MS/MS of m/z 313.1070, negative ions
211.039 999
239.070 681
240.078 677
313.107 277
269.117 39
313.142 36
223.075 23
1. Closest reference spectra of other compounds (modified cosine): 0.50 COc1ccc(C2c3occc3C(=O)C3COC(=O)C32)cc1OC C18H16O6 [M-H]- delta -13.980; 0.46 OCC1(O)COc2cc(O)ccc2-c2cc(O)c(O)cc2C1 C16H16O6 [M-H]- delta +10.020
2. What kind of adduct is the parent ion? [M-H]-
3. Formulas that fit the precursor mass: C11H21ClF2N4S (-0.2 ppm), C18H18O5 (-3.7 ppm), C9H20FN4O5P (-4.0 ppm); 26 CHNOPSFCl formulas within 5 ppm
4. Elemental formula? C18H18O5
5. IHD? 10
6. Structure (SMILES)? CCOc1ccc(C(=O)c2ccccc2C(=O)O)cc1OCC
7. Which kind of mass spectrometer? Orbitrap ID-X
8. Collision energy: 20% (normalized)
